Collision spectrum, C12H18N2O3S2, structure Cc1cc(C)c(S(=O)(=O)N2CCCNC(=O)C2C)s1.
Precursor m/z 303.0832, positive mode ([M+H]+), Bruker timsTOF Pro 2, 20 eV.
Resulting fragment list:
strong (>30%): 163.0545 [C5H11N2O2S+] 174.9888 [C6H7O2S2+] 275.0894 [C11H19N2O2S2+]
medium (5-30%): 232.0465 [C9H14NO2S2+]
weak (<5%): 111.0264 [C6H7S+] 111.0925 [C6H11N2+] 127.0224 303.0810
